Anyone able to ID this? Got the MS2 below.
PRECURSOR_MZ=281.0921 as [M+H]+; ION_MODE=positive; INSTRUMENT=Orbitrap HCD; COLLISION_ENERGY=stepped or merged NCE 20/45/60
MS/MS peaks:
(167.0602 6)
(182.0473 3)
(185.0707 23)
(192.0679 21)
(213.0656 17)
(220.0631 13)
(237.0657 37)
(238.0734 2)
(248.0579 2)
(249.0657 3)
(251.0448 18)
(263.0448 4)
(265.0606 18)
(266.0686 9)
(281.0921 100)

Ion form [M+H]+; neutral M computed as 281.0921 - 1.0073 = 280.0848.
The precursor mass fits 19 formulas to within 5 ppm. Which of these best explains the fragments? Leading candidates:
C16H12N2O3 +0.1 ppm, 98%
C7H14FN6O3P -0.3 ppm, 98%
C8H14ClFN6O2 -0.9 ppm, 81%
Tied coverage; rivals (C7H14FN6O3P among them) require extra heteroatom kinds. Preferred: C16H12N2O3, +0.1 ppm, RDBE 12.
The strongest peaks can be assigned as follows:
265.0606 C15H9N2O3+, loss of CH4
251.0448 C14H7N2O3+, loss of C2H6
237.0657 C14H9N2O2+, loss of C2H4O
220.0631 C14H8N2O+, loss of C2H5O2
192.0679 C13H8N2+, loss of C3H5O3
The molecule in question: 4,5-DIMETHOXYCANTHIN-6-ONE (C16H12N2O3), SMILES COc1c(OC)c2nccc3c4ccccc4n(c1=O)c23.
What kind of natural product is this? Alkaloids; Tryptophan alkaloids; Carboline alkaloids
